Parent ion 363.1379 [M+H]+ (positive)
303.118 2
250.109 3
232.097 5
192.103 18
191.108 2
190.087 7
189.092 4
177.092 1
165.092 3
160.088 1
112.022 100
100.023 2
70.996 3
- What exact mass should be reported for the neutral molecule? 362.1300
- Formulas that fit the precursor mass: C18H22N2O4S (+1.6 ppm), C18H23ClN4S (-7.1 ppm), C11H27N2O7PS (+8.2 ppm); 104 CHNOPSFCl formulas within 10 ppm
- State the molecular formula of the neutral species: C18H22N2O4S
- Elemental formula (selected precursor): C18H23N2O4S+
- Fragment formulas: 232.097 C13H14NO3+, 192.103 C11H14NO2+, 190.087 C11H12NO2+, 189.092 C12H13O2+, 112.022 C5H6NS+
- Annotated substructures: carboxylic acid, methoxy, tertiary amine, benzene ring, thiazole
- Output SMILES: C1Cc2cc(OC)c(OC)cc2C(CC(=O)O)N1Cc1cnc(C)s1
- Which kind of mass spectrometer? Bruker timsTOF Pro 2
- Which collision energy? 40 eV
- CCS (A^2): 187.2
